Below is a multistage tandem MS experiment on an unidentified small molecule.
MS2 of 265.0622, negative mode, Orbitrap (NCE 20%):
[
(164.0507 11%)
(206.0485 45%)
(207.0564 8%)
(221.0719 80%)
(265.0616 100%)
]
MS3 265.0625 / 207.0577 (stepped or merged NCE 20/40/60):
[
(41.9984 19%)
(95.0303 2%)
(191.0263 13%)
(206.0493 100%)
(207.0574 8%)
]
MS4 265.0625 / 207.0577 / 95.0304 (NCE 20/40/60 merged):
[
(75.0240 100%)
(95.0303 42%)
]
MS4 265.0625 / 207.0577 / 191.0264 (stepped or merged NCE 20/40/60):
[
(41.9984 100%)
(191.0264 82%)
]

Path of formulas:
C12H10FN2O4-, minus C2H2O2 gives C10H8FN2O2-, minus C4H4N2O2 gives C6H4F-
C12H10FN2O4-, minus C2H2O2 gives C10H8FN2O2-, minus CH4 gives C9H4FN2O2-
{"adduct": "[M-H]-", "formula": "C12H11FN2O4", "smiles": "CC1(c2ccc(F)cc2)NC(=O)N(CC(=O)O)C1=O"}
